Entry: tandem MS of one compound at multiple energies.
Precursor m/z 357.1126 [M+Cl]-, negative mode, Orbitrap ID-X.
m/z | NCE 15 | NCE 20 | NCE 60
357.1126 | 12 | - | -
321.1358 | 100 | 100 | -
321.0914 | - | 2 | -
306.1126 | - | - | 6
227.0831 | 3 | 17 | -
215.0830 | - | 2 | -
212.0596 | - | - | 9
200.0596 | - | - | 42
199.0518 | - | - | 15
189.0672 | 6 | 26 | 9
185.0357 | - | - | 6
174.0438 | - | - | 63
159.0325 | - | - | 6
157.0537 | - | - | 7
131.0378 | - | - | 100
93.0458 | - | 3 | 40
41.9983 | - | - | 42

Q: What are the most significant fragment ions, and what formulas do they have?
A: 321.1358 C18H17N4O2-; 227.0831 C13H11N2O2-; 199.0518 C11H7N2O2-; 189.0672 C10H9N2O2-; 93.0458 C5H5N2-; 41.9983 CNO-
Q: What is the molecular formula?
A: C18H18N4O2
Q: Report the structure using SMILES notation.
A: COc1ccc2cc(C(=O)NC3CN(c4ccccn4)C3)[nH]c2c1
Q: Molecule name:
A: 6-methoxy-N-[1-(pyridin-2-yl)azetidin-3-yl]-1H-indole-2-carboxamide
